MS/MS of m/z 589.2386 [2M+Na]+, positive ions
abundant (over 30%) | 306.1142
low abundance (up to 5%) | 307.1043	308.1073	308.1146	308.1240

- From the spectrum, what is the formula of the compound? C14H21NO3S
- Fragment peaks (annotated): 306.1142 C14H21NNaO3S+
- Instrument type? Bruker timsTOF Pro 2
- Collision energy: 40 eV
- Collision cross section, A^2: 239.0
